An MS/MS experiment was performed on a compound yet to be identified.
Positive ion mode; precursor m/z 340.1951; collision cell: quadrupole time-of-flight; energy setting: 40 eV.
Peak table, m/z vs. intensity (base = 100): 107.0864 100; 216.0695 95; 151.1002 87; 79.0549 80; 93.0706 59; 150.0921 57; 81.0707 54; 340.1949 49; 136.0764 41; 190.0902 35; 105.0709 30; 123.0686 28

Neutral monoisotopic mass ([M+H]+): 340.1951 - 1.0073 = 339.1878 Da
Of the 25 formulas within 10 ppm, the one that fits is C18H29NO3S (+3.0 ppm, RDBE 5).
My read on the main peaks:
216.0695 C9H14NO3S+, loss of C9H16
190.0902 C8H16NO2S+, loss of C10H14O
151.1002 C9H13NO+, loss of C9H17O2S
150.0921 C9H12NO+, loss of C9H18O2S
136.0764 C8H10NO+, loss of C10H20O2S
107.0864 C8H11+, loss of C10H19NO3S
93.0706 C7H9+, loss of C11H21NO3S
81.0707 C6H9+, loss of C12H21NO3S
79.0549 C6H7+, loss of C12H23NO3S
Fragment-to-structure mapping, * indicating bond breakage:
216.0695 *C(=O)N1CCCC2(CCS(=O)(=O)C2)C1
190.0902 *N1CCCC2(CCS(=O)(=O)C2)C1
Name: 7-(2,2-dicyclobutylacetyl)-2lambda6-thia-7-azaspiro[4.5]decane-2,2-dione; Formula: C18H29NO3S; SMILES: O=C(C(C1CCC1)C1CCC1)N1CCCC2(CCS(=O)(=O)C2)C1
Some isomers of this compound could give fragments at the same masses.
